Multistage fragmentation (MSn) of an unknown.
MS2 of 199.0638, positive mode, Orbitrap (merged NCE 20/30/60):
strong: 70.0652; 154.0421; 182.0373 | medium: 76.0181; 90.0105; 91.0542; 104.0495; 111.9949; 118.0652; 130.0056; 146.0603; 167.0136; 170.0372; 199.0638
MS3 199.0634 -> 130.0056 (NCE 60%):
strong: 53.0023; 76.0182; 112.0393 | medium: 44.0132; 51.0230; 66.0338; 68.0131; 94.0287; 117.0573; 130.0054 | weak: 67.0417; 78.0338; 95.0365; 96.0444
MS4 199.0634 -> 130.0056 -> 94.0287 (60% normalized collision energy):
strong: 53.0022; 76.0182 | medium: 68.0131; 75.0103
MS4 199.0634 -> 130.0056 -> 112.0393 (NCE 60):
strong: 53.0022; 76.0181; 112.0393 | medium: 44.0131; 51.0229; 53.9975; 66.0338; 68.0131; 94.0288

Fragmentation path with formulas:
C9H12ClN2O+ -(C4H7N)-> C5H5ClNO+ -(ClH)-> C5H4NO+
Q: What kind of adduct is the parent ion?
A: [M+H]+
Q: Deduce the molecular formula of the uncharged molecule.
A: C9H11ClN2O
Q: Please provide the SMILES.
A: Clc1ccc(OCC2CCN2)cn1
Q: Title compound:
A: Tebanicline
